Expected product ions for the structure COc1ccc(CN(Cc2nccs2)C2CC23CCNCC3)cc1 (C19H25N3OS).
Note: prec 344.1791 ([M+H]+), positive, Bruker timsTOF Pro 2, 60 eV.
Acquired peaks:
S, above 30% of base peak: 121.0654 [C8H9O+] | M, 5-30%: 77.0386 [C6H5+], 78.0464 [C6H6+], 91.0546 [C7H7+] | W, below 5%: 106.0418
Ion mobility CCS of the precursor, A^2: 181.4
